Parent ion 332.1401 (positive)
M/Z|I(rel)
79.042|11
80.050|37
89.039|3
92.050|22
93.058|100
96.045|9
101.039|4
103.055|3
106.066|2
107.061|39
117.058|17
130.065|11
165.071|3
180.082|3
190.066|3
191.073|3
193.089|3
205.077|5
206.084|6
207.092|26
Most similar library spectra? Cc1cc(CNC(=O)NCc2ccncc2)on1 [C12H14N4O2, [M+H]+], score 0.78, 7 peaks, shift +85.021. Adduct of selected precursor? [M+H]+. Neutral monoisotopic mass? 331.1321. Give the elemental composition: C20H17N3O2. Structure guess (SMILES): C#Cc1cccc(N(Cc2ccncc2)C(=O)Cc2cc(C)on2)c1. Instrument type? Bruker timsTOF Pro 2. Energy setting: 60 eV. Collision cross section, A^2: 183.8.
